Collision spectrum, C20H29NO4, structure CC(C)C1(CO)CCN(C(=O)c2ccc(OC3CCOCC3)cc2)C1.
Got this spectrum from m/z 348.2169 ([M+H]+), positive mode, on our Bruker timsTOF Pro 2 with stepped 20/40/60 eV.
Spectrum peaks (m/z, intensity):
93.0343 7 C6H5O+
121.0293 72 C7H5O2+
126.1283 3 C8H16N+
144.1388 8 C8H18NO+
205.0863 19 C12H13O3+
264.1605 3 C15H22NO3+
348.2187 100 C20H30NO4+
CCS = 193.7
